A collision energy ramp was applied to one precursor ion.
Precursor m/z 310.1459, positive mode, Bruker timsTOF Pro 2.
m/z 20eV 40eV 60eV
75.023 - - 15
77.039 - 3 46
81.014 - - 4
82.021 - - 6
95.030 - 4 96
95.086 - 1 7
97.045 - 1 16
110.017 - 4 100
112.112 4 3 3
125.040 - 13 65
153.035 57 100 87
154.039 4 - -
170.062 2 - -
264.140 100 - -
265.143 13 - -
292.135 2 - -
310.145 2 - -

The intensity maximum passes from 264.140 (C15H19FNO2+) at low energy to 110.017 (C6H3FO+) at high energy.
Adduct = [M+H]+
Formula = C16H20FNO4
Smiles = C1CC(NC(=O)c2cccc(OC)c2F)(C(=O)O)CCC1C
